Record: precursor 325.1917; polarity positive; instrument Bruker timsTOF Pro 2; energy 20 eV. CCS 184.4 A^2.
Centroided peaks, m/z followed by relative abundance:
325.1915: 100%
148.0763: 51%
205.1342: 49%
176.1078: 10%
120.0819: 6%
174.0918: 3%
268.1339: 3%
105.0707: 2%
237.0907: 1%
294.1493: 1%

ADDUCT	[M+H]+
NEUTRAL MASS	324.1838
PRECURSOR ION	C20H25N2O2+
FRAGMENTS	205.1342 C12H17N2O+; 176.1078 C11H14NO+; 148.0763 C9H10NO+
FORMULA	C20H24N2O2
RDBE	10
GROUPS	amide, tertiary amine, benzene ring, morpholine
SMILES	CNC(=O)c1ccc(CN2CC(C)OCC2c2ccccc2)cc1
